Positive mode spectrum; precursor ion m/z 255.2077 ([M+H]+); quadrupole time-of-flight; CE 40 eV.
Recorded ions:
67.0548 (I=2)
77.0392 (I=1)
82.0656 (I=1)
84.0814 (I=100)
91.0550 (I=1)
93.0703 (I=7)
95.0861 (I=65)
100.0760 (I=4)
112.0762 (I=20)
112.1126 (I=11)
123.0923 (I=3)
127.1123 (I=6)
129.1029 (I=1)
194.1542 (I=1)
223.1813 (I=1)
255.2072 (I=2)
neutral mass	254.1994
precursor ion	C14H27N2O2+
fragments	127.1123 C8H15O+; 123.0923 C7H11N2+; 112.1126 C7H14N+; 112.0762 C6H10NO+; 100.0760 C5H10NO+; 95.0861 C7H11+; 93.0703 C7H9+; 84.0814 C5H10N+
diagnostic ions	84.0814 = tetrahydropyridinium (piperidine type)
formula	C14H26N2O2
rdbe	3
groups	amide, methoxy, secondary amine, piperidine
smiles	COC1(C)CC(NC(=O)C2CCCNC2)C1(C)C
